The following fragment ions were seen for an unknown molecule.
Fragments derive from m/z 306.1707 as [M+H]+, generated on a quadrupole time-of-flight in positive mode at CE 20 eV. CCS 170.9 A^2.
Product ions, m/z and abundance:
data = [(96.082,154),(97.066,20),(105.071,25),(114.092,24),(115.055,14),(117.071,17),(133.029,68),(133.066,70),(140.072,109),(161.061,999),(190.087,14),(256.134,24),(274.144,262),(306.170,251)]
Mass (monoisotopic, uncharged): 305.1627. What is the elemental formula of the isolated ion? C17H24NO4+. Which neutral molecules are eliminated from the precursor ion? CH4O (methanol) to 274.144. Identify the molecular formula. C17H23NO4. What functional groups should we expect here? amide, alcohol, methoxy, benzene ring, piperidine. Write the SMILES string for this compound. C=CCOc1ccccc1C(=O)N1CCC(CO)(OC)CC1. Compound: {4-methoxy-1-[2-(prop-2-en-1-yloxy)benzoyl]piperidin-4-yl}methanol.
